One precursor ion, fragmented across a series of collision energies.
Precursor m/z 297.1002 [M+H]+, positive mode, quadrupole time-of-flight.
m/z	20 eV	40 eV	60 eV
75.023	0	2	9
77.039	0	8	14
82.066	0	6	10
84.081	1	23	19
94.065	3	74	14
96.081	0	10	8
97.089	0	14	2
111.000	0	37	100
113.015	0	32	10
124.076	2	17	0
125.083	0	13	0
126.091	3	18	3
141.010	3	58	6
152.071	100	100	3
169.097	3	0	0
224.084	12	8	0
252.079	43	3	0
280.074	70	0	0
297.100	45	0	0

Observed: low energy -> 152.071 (C8H10NO2+) base peak; high energy -> 111.000 (C6H4Cl+) base peak.
Fragments: 280.074 C14H15ClNO3+; 252.079 C13H15ClNO2+; 224.084 C12H15ClNO+; 152.071 C8H10NO2+; 141.010 C7H6ClO+; 126.091 C7H12NO+; 125.083 C7H11NO+; 124.076 C7H10NO+
Formula: C14H17ClN2O3
Smiles: NC(=O)C1CCCN(C(=O)COc2ccc(Cl)cc2)C1
